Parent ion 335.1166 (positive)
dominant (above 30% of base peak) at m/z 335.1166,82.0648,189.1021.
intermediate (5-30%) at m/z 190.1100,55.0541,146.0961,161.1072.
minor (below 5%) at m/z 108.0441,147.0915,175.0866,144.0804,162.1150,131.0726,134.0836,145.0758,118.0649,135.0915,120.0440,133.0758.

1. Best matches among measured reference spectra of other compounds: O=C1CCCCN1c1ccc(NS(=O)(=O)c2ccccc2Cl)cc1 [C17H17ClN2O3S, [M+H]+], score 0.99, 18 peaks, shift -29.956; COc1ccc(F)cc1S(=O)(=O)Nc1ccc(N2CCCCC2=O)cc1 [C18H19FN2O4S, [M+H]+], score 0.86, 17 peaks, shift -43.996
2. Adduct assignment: [M+H]+
3. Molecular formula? C15H18N4O3S
4. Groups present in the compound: lactam; aniline nitrogen; sulfonamide; benzene ring; pyrazole
5. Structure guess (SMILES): Cn1cc(S(=O)(=O)Nc2ccc(N3CCCCC3=O)cc2)cn1
6. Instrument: Orbitrap ID-X
7. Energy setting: stepped or merged NCE 20/45/60
